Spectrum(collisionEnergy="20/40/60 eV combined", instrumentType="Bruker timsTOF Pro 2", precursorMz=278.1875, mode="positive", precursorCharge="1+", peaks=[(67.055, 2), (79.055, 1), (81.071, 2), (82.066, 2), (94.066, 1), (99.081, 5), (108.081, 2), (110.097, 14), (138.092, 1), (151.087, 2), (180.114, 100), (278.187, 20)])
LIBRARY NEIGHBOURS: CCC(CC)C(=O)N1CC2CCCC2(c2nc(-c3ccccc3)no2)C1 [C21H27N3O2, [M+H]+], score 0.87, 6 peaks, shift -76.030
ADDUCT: [M+H]+
FORMULA: C15H23N3O2
FRAGMENTS: 180.114 C9H14N3O+; 110.097 C7H12N+; 99.081 C6H11O+
GROUPS: methoxy; tertiary amine; piperidine; pyrrolidine
SMILES: COC1(c2noc(C34CCCN(CC3)C4)n2)CCCC1
